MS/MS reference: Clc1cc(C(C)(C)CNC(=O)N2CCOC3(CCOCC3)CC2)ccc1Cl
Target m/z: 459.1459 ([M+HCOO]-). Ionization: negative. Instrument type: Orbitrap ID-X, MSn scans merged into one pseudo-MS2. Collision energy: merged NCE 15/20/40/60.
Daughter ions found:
over 30%: 44.9978
5 to 30%: 70.0661 [C4H8N-] / 170.1183 [C9H16NO2-] / 413.1405 [C20H27Cl2N2O3-]
up to 5%: 69.0344 [C4H5O-] / 459.1463
